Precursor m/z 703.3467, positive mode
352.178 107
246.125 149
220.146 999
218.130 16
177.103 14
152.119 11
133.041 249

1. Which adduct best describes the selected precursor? [2M+H]+
2. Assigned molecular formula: C19H21N5O2
3. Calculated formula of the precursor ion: C38H43N10O4+
4. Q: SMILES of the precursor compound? Cc1[nH]c(C#N)cc1C(=O)N1CC2CCCC2(c2nnc(C3CC3)o2)C1
5. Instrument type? Bruker timsTOF Pro 2
6. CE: 60 eV
7. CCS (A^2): 258.9
